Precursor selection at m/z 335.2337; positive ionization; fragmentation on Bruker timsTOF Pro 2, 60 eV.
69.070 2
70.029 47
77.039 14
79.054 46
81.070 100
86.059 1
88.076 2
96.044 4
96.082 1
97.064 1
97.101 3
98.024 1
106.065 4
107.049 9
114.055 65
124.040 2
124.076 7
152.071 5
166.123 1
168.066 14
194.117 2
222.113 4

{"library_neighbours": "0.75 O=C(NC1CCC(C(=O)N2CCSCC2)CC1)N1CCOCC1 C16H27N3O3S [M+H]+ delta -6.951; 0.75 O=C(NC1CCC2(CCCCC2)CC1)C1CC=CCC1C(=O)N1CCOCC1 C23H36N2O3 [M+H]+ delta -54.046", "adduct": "[M+H]+", "candidate_formulas": "C12H30N8OS (+0.3 ppm), C19H30N2O3 (+2.3 ppm), C18H35ClO3 (-3.1 ppm), C19H33ClF2 (+7.6 ppm), C24H30O (-9.7 ppm); 16 CHNOPSFCl formulas within 10 ppm", "formula": "C19H30N2O3", "fragments": "114.055 C5H8NO2+, 81.070 C6H9+, 70.029 C3H4NO+", "smiles": "O=C(NC1CCCCCC1)C1CC=CCC1C(=O)N1CCOCC1", "name": "N-cycloheptyl-6-(morpholine-4-carbonyl)cyclohex-3-ene-1-carboxamide"}
